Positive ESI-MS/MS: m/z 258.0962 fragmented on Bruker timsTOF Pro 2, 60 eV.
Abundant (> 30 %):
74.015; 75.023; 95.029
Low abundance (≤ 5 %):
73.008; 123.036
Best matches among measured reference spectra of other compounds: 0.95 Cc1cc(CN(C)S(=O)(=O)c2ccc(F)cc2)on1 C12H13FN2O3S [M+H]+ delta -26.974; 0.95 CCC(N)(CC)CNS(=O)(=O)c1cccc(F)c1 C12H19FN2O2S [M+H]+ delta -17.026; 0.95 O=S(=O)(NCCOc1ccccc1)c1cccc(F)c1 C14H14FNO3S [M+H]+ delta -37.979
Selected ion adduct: [M+H-NH3]+
Formula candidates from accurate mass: C12H16F6 (-0.5 ppm), C14H23ClOS (-1.2 ppm), C12H19FN2O2S (+1.3 ppm), C17H16F2O (-5.3 ppm), C15H18N2OS (+5.4 ppm); 24 CHNOPSFCl formulas within 10 ppm
Formula: C12H19FN2O2S
Number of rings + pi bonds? 4
Which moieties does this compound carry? primary amine, sulfonamide, benzene ring, aryl fluoride
Give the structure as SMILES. CCC(N)(CC)CNS(=O)(=O)c1ccc(F)cc1
